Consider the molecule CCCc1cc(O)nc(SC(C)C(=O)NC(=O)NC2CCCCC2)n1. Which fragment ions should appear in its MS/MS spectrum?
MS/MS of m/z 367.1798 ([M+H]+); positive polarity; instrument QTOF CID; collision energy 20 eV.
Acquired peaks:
| mz | height | label |
| ---: | ---: | ---: |
| 100.1121 | 7 | C6H14N+ |
| 143.1183 | 7 | C7H15N2O+ |
| 197.0746 | 7 | C9H13N2OS+ |
| 197.1287 | 12 | C10H17N2O2+ |
| 225.0697 | 44 | C10H13N2O2S+ |
| 242.0956 | 4 | C10H16N3O2S+ |
| 268.0757 | 100 | C11H14N3O3S+ |
| 270.0731 | 6 |  |
